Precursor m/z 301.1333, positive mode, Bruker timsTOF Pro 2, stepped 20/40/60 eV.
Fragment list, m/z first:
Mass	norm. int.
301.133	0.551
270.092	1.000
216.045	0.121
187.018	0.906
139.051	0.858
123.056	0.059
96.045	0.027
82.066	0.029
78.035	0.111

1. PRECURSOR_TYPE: [M+H]+
2. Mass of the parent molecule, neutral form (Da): 300.1256
3. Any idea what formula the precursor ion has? C12H21N4O3S+
4. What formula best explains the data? C12H20N4O3S
5. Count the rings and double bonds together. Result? 5
6. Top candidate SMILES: CNC1CCCN(S(=O)(=O)c2cc(C(N)=O)n(C)c2)C1
